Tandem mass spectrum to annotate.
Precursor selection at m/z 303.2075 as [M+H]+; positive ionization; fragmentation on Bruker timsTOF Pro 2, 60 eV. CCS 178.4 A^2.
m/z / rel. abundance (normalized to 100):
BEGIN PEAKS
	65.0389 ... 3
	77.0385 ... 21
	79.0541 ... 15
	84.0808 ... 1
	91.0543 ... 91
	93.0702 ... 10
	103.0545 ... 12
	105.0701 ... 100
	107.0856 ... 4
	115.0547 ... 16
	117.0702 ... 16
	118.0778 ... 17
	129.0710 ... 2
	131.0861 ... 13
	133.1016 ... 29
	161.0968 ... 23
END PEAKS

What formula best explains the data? C18H26N2O2
Putative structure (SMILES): CNC(=O)C1(C)CCN(C(=O)c2cccc(C(C)(C)C)c2)C1
